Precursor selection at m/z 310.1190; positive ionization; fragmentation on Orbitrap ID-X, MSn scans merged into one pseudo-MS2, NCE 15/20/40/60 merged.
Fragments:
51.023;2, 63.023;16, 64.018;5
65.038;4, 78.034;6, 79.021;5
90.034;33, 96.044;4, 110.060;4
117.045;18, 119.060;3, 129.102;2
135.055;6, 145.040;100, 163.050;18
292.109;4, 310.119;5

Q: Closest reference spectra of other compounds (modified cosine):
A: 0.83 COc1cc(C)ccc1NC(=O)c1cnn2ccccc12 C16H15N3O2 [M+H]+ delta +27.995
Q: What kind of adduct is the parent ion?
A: [M+H]+
Q: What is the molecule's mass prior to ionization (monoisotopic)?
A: 309.1113
Q: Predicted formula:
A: C17H15N3O3
Q: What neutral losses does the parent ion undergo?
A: H2O (water) to 292.109
Q: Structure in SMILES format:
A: c1nn2ccccc2c1C(=O)NCC(C(=O)O)c1ccccc1
